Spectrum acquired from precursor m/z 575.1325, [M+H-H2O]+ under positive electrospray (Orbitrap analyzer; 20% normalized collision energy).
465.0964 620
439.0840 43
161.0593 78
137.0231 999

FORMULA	C34H24O10
FRAGMENTS	465.0964 C28H17O7+; 161.0593 C10H9O2+; 137.0231 C7H5O3+
CLASS	Phenylpropanoids and polyketides / 2-arylbenzofuran flavonoids
GROUPS	ketone; phenol; benzene ring; furan; epoxide
NAME	Mulberrofuran q
SMILES	CC12CC(c3ccc(O)cc3O1)C13OC1(c1ccc(O)cc1O)Oc1cc(-c4cc5ccc(O)cc5o4)cc(O)c1C3C2=O
MAIN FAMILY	Moraceae
